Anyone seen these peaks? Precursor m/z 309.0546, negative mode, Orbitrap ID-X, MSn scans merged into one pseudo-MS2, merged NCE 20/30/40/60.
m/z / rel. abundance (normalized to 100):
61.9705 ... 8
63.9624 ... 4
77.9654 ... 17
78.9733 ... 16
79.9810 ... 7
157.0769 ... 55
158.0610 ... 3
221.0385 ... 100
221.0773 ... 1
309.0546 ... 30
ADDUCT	[M-H]-
FRAGMENTS	221.0385 C10H9N2O2S-; 79.9810 H2NO2S-; 78.9733 HNO2S-; 77.9654 NO2S-; 63.9624 O2S-; 61.9705 NOS-
FORMULA	C13H14N2O5S
SMILES	Cc1ccc(S(=O)(=O)NCC(O)C(=O)O)c2cccnc12
